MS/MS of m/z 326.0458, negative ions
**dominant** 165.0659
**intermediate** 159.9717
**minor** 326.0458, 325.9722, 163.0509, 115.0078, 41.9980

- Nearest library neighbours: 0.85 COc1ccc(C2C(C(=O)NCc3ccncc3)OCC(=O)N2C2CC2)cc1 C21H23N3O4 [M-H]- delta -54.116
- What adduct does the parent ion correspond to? [M-H]-
- Formula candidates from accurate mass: C11H15ClFNO7 (+3.0 ppm), C14H15Cl2N3O2 (-3.2 ppm), C21H10FNS (+3.9 ppm); 45 CHNOPSFCl formulas within 5 ppm
- Proposed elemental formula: C14H15Cl2N3O2
- Putative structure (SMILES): Cn1cccc1C(O)CNC(=O)Nc1ccc(Cl)c(Cl)c1
- Instrument: Orbitrap ID-X
- Energy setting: 15% (normalized)
